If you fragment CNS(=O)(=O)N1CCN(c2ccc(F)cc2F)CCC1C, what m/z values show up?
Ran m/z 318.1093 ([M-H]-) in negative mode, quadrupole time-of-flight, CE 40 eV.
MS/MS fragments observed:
84.0822 ... 0.74 = C5H10N-
92.9893 ... 0.47 = CH3NO2S-
93.9973 ... 0.75 = CH4NO2S-
108.0124 ... 0.18 = C2H6NO2S-
128.0316 ... 0.61 = C6H4F2N-
134.0407 ... 1.00 = C8H5FN-
135.0226 ... 0.18 = C3H7N2O2S-
154.0471 ... 0.30 = C8H6F2N-
